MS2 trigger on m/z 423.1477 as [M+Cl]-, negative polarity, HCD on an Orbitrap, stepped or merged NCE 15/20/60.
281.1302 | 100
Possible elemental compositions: C16H34ClFN2OS2 (-0.5 ppm), C12H24F4N8S (+0.6 ppm), C24H24N2O3 (-1.0 ppm); 47 CHNOPSFCl formulas within 5 ppm. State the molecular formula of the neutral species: C24H24N2O3. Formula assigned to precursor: C24H24ClN2O3-. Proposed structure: CN(Cc1ccc(O)cc1)C(=O)CC(NC(=O)c1ccccc1)c1ccccc1.
